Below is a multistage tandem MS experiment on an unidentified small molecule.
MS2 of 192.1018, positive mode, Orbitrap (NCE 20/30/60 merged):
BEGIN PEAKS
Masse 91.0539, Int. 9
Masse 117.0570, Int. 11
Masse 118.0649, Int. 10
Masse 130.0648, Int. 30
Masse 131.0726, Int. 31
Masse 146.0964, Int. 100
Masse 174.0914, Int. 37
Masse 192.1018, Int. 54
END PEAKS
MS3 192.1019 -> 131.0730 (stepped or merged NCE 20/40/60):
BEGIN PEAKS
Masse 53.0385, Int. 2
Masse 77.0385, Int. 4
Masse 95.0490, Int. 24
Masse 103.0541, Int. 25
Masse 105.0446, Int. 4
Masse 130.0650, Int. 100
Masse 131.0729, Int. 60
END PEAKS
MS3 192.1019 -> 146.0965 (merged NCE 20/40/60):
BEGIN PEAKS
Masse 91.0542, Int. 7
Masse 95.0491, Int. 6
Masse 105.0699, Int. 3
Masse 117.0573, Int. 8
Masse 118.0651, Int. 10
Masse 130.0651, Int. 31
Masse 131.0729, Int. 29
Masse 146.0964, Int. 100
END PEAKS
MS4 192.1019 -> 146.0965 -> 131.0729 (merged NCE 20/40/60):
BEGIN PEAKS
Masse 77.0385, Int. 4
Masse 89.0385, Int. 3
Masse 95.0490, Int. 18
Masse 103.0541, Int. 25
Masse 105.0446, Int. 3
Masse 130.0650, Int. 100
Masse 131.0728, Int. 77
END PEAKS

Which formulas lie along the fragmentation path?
C11H14NO2+ -(C2H5O2)-> C9H9N+
C11H14NO2+ -(CH2O2)-> C10H12N+ -(CH3)-> C9H9N+
1. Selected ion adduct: [M+H]+
2. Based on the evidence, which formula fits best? C11H13NO2
3. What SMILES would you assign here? CN1CC(C(=O)O)Cc2ccccc21
